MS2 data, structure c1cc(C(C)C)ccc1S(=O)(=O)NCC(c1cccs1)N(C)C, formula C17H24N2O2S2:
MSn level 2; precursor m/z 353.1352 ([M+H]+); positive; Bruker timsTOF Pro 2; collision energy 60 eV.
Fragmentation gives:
77.0384 80 "C6H5+" / 79.0541 53 "C6H7+" / 80.0494 304
91.0542 1000 "C7H7+" / 97.0106 352 "C5H5S+" / 103.0548 87 "C8H7+"
104.0618 76 "C8H8+" / 115.0549 49 / 117.0703 122 "C9H9+"
119.0858 132 "C9H11+" / 124.0218 137 "C6H6NS+" / 125.0297 264 "C6H7NS+"
Ion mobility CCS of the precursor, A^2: 185.6
